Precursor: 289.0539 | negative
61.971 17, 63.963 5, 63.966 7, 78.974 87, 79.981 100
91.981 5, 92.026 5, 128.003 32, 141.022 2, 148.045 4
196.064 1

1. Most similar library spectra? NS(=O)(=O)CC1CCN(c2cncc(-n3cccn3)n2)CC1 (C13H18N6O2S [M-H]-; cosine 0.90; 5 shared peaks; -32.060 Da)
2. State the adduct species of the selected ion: [M-H]-
3. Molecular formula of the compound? C10H15ClN4O2S
4. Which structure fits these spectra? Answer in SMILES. CC1CN(c2ncncc2Cl)CC1CS(N)(=O)=O
5. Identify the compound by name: rac-[(3R,4R)-1-(5-chloropyrimidin-4-yl)-4-methylpyrrolidin-3-yl]methanesulfonamide
6. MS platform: Bruker timsTOF Pro 2
7. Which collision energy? 40 eV
8. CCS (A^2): 166.2
